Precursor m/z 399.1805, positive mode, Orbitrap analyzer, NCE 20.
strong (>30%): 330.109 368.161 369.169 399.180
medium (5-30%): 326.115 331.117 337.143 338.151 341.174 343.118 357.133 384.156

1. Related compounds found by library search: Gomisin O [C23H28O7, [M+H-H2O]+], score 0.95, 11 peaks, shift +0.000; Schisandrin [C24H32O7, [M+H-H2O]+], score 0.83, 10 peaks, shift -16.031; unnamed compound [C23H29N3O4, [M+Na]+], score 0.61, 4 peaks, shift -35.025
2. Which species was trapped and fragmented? [M+H-H2O]+
3. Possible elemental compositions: C23H28O7 (+0.7 ppm), C16H25F5N4O3 (-2.1 ppm), C18H29ClN4O5 (+2.7 ppm), C16H31ClF2N4O2S (+3.3 ppm), C11H23F3N10O4 (-4.3 ppm); 70 CHNOPSFCl formulas within 5 ppm
4. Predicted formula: C23H28O7
5. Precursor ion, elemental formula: C23H27O6+
6. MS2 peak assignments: 369.169 C22H25O5+; 368.161 C22H24O5+; 357.133 C20H21O6+; 337.143 C21H21O4+; 330.109 C18H18O6+
7. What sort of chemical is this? Hydrolyzable tannins
8. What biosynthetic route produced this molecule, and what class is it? Shikimates and Phenylpropanoids / Lignans / Dibenzocyclooctadienes lignans
9. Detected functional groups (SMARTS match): alcohol, methoxy, benzene ring
10. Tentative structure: COc1cc2c(c(OC)c1OC)-c1c(cc3c(c1OC)OCO3)CC(C)C(C)(O)C2
11. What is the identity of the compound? Schisandrol B
12. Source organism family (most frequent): Schisandraceae
